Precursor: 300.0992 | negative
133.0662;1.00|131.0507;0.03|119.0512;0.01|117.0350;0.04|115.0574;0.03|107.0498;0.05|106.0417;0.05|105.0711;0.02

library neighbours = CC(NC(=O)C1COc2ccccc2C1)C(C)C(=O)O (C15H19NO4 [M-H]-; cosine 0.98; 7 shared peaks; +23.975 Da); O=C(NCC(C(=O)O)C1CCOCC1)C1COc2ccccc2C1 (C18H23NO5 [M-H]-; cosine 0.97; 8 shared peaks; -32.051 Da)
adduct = [M-H]-
candidate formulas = C15H15N3O4 (+0.7 ppm), C13H17F2N3OS (+1.5 ppm), C12H16FN3O5 (-3.1 ppm), C15H15F4NO (-8.3 ppm), C15H16ClN5 (-9.8 ppm); 39 CHNOPSFCl formulas within 10 ppm
formula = C15H15N3O4
precursor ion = C15H14N3O4-
fragments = 133.0662 C9H9O-, 117.0350 C8H5O-, 107.0498 C7H7O-, 106.0417 C5H4N3-
smiles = O=C(O)Cn1ccc(NC(=O)C2COc3ccccc3C2)n1
name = 2-[3-(3,4-dihydro-2H-1-benzopyran-3-amido)-1H-pyrazol-1-yl]acetic acid
instrument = Bruker timsTOF Pro 2
collision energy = 60 eV
ccs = 177.1
